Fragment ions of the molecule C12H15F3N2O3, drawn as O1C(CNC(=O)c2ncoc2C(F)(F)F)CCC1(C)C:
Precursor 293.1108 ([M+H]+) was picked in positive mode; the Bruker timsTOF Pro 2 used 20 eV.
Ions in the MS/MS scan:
strong (>30%): 95.086 [C7H11+] 181.023 [C5H4F3N2O2+] 275.101 [C12H14F3N2O2+] 293.111 [C12H16F3N2O3+]
medium (5-30%): 193.022 [C6H4F3N2O2+] 207.038 [C7H6F3N2O2+] 219.038 [C8H6F3N2O2+]
weak (<5%): 67.054 [C5H7+] 163.996 [C5HF3NO2+]
Ion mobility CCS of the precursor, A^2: 157.6
